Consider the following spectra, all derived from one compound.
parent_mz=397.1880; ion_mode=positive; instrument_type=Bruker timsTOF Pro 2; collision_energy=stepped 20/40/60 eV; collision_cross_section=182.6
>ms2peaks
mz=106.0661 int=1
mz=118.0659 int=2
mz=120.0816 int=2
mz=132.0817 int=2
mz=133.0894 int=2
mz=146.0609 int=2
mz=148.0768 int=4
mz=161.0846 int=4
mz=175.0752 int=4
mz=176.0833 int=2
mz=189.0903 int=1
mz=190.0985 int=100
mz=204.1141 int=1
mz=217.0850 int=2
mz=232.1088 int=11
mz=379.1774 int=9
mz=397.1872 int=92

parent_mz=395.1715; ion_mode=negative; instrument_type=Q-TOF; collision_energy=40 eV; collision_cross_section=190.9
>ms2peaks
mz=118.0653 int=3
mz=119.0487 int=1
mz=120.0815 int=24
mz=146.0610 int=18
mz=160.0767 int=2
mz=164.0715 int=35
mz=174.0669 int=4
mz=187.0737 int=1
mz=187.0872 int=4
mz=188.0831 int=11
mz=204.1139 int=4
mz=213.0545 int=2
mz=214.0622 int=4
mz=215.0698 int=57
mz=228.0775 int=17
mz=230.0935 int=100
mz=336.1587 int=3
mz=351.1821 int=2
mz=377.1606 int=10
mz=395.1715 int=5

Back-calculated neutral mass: 396.1807 from 397.1880 as [M+H]+; 396.1788 from 395.1715 as [M-H]-.
formula: C21H24N4O4
fragments: from the [M-H]- precursor, 230.0935 C12H12N3O2-; 228.0775 C12H10N3O2-; 164.0715 C9H10NO2-; 146.0610 C9H8NO-; 120.0815 C8H10N-
smiles: Cc1nc2c(c(C)c1CCC(=O)Nc1cccc(CCC(=O)O)c1)c(=O)[nH]n2C
